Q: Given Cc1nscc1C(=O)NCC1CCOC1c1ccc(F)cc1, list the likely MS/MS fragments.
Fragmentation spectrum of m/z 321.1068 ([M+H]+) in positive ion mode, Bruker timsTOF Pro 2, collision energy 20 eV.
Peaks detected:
126.0015: 43
128.0171: 6
143.0280: 5
155.0281: 43
161.0769: 17
177.0721: 15
179.0873: 6
321.1073: 100
CCS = 172.3
